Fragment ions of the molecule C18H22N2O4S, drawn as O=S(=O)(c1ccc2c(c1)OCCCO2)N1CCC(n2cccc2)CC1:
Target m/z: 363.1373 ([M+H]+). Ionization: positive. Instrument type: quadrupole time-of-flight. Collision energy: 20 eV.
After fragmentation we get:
over 30%: m/z 213.0225 [C9H9O4S+]; 296.0955 [C14H18NO4S+]; 363.1382 [C18H23N2O4S+]
5 to 30%: m/z 242.0486 [C10H12NO4S+]
up to 5%: m/z 82.0652 [C5H8N+]; 149.0602 [C9H9O2+]; 149.1079 [C9H13N2+]; 298.0936
Collision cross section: 187.6
